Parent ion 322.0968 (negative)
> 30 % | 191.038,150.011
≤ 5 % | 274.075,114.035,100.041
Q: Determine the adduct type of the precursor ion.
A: [M-H]-
Q: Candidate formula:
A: C15H18ClN3O3
Q: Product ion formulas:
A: 191.038 C10H8ClN2-; 100.041 C4H6NO2-
Q: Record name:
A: 1-(4-chlorophenyl)-N-(1,3-dihydroxy-2-methylpropan-2-yl)-3-methyl-1H-pyrazole-4-carboxamide
Q: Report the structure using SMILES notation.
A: Cc1nn(-c2ccc(Cl)cc2)cc1C(=O)NC(C)(CO)CO
Q: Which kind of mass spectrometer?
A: Bruker timsTOF Pro 2
Q: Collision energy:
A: 40 eV
Q: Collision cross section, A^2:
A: 180.8
